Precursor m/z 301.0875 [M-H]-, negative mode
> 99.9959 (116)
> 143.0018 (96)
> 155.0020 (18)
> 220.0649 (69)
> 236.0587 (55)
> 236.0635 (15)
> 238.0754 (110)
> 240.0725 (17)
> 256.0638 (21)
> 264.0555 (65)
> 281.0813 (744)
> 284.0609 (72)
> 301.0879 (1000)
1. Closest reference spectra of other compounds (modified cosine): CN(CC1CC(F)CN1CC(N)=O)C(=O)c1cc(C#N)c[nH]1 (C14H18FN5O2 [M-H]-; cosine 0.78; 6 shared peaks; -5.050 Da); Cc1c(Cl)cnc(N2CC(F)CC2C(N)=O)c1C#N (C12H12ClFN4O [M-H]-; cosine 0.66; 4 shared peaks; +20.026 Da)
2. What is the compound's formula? C12H16ClFN4O2
3. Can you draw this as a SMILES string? NC(=O)CN1CC(F)CC1CNC(=O)c1cc(Cl)c[nH]1
4. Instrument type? Bruker timsTOF Pro 2
5. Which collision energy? 20 eV
6. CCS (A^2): 165.3
